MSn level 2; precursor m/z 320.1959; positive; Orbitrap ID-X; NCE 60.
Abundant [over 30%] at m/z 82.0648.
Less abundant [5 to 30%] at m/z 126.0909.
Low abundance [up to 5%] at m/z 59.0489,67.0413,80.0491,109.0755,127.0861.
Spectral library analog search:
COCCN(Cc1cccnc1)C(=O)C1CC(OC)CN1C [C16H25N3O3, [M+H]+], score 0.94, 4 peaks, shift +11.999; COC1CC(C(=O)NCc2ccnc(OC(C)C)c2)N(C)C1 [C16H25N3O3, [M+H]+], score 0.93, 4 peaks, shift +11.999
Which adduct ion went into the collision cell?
[M+H]+
Candidate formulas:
C11H26N7O2P (+0.2 ppm), C12H25F4N3O2 (+1.0 ppm), C10H22FN9O2 (+1.8 ppm), C17H28ClF2N (+2.5 ppm), C17H25N3O3 (-3.0 ppm); 8 CHNOPSFCl formulas within 5 ppm
Identify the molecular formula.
C17H25N3O3
Fragment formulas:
126.0909 C7H12NO+, 109.0755 C6H9N2+, 82.0648 C5H8N+, 80.0491 C5H6N+, 59.0489 C3H7O+
Structure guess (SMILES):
COC(C)C(=O)Nc1cccc(NC(=O)CCC2CCNC2)c1
